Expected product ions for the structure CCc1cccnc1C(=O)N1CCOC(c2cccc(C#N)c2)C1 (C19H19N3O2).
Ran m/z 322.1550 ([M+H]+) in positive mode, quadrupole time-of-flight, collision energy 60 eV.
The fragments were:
* m/z 77.039 intensiteit 20 C6H5+
* m/z 78.034 intensiteit 34 C5H4N+
* m/z 79.055 intensiteit 12 C6H7+
* m/z 80.050 intensiteit 5 C5H6N+
* m/z 106.066 intensiteit 100 C7H8N+
